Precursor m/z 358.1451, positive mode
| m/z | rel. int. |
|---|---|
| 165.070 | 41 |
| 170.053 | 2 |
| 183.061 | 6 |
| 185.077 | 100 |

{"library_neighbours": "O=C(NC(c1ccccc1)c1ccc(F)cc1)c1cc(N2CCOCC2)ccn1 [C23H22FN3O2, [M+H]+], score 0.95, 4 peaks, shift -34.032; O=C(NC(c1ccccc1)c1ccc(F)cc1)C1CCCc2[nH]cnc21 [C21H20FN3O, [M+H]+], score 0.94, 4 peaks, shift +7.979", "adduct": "[M+H]+", "candidate_formulas": "C20H20FNO4 (+0.5 ppm), C12H27N3O5S2 (-3.9 ppm), C20H23NO3S (-5.7 ppm), C17H20N5O2P (+6.6 ppm); 69 CHNOPSFCl formulas within 10 ppm", "formula": "C20H20FNO4", "fragments": "185.077 C13H10F+; 183.061 C13H8F+; 165.070 C13H9+", "smiles": "CC1CC(C(=O)NC(c2ccccc2)c2ccc(F)cc2)OC1C(=O)O", "instrument": "Bruker timsTOF Pro 2", "collision_energy": "40 eV", "ccs": "187.0"}
